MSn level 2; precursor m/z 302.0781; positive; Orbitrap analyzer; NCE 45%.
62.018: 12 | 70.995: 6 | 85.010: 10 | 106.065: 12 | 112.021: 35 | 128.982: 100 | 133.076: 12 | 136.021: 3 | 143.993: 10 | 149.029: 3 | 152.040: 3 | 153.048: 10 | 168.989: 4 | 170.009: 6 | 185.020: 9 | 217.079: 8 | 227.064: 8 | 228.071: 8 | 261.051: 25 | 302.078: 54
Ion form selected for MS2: [M+H]+. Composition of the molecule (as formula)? C15H15N3S2. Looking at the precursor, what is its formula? C15H16N3S2+. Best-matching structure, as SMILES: c1(-c2csc(Nc3ccc(C)cc3)n2)sc(C)nc1C.
